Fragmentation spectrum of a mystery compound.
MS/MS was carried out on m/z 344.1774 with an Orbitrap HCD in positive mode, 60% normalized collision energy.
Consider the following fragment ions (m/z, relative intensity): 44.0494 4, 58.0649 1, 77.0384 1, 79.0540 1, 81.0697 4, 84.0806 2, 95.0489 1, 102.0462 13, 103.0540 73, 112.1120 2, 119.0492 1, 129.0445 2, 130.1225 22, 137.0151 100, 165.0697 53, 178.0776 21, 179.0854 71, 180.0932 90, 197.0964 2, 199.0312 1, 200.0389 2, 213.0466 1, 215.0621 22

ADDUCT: [M+H]+
FORMULA: C21H26ClNO
SMILES: CN1CCCC1CCOC(C)(c1ccccc1)c1ccc(Cl)cc1
NAME: clemastine
